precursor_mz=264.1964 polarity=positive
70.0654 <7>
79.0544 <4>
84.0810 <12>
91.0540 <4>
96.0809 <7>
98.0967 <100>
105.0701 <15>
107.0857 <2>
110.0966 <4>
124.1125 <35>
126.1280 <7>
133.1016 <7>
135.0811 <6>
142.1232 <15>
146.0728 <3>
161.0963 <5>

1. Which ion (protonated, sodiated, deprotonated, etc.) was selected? [M+H]+
2. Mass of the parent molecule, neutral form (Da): 263.1885
3. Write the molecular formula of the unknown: C16H25NO2
4. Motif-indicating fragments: 84.0810 = tetrahydropyridinium (piperidine type)
5. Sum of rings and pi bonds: 5
6. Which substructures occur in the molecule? alcohol, tertiary amine, benzene ring, piperidine
7. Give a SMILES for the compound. Cc1cc(C)cc(OCC(O)CN2CCCCC2)c1
8. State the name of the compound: 1-(3,5-dimethylphenoxy)-3-(piperidin-1-yl)propan-2-ol
9. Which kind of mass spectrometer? Bruker timsTOF Pro 2
10. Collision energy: 40 eV
11. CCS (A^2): 167.2
